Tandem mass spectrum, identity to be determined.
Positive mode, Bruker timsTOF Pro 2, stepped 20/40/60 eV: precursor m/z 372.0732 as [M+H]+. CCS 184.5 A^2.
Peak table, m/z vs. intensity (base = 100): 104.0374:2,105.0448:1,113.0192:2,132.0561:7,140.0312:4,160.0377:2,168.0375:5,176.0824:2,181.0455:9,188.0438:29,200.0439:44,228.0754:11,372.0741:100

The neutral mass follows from [M+H]+ as 372.0732 - 1.0073 = 371.0659 Da.
Mass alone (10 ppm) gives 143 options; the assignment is C16H13ClF3N3O2, error +2.9 ppm, RDBE 10.
Which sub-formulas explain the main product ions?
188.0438 C7H5F3N3+, loss of C9H9ClO2
132.0561 C7H6N3+, loss of C9H8ClF3O2
Observed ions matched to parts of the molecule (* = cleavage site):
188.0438 *n1nc(C(F)(F)F)c2cnccc21
132.0561 *Cn1nc(*)c2cnccc21
Identity: 1-(4-chlorophenoxy)-3-[3-(trifluoromethyl)-1H-pyrazolo[4,3-c]pyridin-1-yl]propan-2-ol, C16H13ClF3N3O2, structure OC(COc1ccc(Cl)cc1)Cn1nc(C(F)(F)F)c2cnccc21.
